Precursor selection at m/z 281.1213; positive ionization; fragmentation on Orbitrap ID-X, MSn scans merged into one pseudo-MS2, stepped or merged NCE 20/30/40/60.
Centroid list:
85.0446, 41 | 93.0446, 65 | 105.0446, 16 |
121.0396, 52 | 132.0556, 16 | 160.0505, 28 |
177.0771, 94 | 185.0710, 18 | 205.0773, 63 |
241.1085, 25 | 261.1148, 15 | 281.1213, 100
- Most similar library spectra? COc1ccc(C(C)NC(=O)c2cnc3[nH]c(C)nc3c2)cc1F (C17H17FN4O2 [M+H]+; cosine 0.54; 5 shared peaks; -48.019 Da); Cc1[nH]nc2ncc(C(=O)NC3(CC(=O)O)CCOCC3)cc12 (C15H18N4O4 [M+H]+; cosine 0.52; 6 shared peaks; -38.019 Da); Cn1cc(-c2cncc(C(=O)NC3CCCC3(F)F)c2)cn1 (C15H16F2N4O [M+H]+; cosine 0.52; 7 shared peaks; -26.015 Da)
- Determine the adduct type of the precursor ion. [M+H]+
- What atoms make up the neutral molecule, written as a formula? C13H14F2N4O
- What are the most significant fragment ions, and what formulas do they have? 177.0771 C8H9N4O+, 93.0446 C5H5N2+, 85.0446 C5H6F+
